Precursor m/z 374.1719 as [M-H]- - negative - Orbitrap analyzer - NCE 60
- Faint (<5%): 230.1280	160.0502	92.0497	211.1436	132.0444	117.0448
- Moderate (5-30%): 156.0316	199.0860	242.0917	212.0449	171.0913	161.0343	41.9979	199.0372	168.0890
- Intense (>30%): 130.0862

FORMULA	C19H25N3O5
SMILES	CCC(C)C(NC(=O)C(C(C)C)n1c(=O)[nH]c2ccccc2c1=O)C(=O)O
NAME	EiM07-17671
